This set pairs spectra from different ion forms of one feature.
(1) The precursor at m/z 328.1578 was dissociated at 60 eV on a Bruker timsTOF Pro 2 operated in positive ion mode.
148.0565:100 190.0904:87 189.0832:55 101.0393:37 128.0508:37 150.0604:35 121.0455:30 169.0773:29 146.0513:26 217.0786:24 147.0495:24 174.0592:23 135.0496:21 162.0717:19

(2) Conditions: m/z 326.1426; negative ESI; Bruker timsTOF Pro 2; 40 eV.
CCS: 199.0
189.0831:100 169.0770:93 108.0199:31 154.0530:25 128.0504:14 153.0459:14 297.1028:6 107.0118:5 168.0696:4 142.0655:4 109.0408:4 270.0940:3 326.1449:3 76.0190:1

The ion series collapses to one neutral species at 327.1505 from 328.1578 as [M+H]+, 327.1499 from 326.1426 as [M-H]-.
formula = C17H18FN5O
fragments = from the [M+H]+ precursor, 217.0786 C12H10FN2O+; 190.0904 C11H11FN2+; 189.0832 C11H10FN2+; 174.0592 C10H7FN2+
smiles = CCn1cc(NC(=O)c2ccc(-n3nc(C)cc3C)c(F)c2)cn1
